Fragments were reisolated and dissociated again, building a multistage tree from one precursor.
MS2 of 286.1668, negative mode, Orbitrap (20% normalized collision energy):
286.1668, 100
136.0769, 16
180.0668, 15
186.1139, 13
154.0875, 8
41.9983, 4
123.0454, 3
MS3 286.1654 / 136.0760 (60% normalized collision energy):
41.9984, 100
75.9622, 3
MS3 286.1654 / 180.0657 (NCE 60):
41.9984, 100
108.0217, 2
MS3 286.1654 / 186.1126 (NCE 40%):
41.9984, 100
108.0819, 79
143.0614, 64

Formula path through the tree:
C14H24NO5-, minus C6H14O4 gives C8H10NO-
C14H24NO5-, minus C5H14O2 gives C9H10NO3-
C14H24NO5-, minus C5H8O2 gives C9H16NO3-
1. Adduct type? [M-H]-
2. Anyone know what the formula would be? C14H25NO5
3. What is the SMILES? COC(C(C)C(=O)O)C1CCCN1C(=O)OC(C)(C)C
